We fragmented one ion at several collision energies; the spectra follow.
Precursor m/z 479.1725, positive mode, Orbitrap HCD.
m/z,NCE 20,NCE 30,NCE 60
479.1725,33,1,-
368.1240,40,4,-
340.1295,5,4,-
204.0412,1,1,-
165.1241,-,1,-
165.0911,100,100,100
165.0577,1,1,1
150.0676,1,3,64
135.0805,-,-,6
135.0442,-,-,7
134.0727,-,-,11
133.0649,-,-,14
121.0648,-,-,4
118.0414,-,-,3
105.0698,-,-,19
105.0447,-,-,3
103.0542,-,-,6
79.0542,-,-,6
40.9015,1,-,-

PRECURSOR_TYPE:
[M+H]+
Formula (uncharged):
C25H23FN4O5
Propose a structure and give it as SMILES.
COc1ccc(CCn2c(=O)c3ncccc3n(CC(=O)Nc3ccc(F)cc3)c2=O)cc1OC
